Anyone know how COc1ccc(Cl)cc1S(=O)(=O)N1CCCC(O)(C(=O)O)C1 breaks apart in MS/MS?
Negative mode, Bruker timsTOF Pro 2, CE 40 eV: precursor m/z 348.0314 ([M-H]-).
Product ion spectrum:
>30% | 219.984
5-30% | 140.999,187.958,304.041
<5% | 77.966,126.995,174.963
